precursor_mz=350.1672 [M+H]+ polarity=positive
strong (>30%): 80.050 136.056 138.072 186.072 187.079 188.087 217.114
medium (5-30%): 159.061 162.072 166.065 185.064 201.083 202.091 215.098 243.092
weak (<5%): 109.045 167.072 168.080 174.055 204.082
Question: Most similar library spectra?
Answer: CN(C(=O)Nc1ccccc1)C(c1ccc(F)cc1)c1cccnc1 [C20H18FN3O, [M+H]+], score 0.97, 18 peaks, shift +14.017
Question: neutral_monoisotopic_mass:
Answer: 349.1590
Question: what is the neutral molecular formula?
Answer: C21H20FN3O
Question: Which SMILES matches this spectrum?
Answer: n1cccc(C(c2ccc(F)cc2)N(C)C(=O)Nc2ccccc2C)c1
Question: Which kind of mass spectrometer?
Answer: Bruker timsTOF Pro 2
Question: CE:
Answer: 40 eV
Question: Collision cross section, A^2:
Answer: 188.6
